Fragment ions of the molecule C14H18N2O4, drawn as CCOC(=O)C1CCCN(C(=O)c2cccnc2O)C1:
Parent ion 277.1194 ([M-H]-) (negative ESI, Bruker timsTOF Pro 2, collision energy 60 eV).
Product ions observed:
92.014:10[C5H2NO-] 94.030:100[C5H4NO-] 119.025:20[C6H3N2O-]
Ion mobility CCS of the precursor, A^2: 165.1
